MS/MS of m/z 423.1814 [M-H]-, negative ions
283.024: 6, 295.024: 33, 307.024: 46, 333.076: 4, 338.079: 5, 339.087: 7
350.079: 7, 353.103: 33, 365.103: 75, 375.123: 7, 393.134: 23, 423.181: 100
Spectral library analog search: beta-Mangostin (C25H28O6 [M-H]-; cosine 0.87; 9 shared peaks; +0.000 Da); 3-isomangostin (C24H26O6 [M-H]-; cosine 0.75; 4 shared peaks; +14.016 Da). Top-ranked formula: C25H28O6. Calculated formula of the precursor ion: C25H27O6-. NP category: Shikimates and Phenylpropanoids / Xanthones / Plant xanthones. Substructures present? phenol, methoxy, benzene ring, prenyl. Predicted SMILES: COc1cc2oc3cc(O)c(CC=C(C)C)c(O)c3c(=O)c2c(CC=C(C)C)c1OC. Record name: Cowaxanthone B. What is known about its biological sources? Garcinia cowa. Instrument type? Orbitrap ID-X. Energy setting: NCE 20/45/60 merged.
